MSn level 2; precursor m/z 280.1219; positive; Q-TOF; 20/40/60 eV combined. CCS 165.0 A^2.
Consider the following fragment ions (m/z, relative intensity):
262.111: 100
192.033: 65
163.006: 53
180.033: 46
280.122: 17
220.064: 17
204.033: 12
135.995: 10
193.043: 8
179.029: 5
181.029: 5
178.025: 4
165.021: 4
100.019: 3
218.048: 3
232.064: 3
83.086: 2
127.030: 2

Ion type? [M+H]+. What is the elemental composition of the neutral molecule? C14H18ClN3O. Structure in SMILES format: CC(C)C(C)(O)CNc1ccc2cc(Cl)cnc2n1.
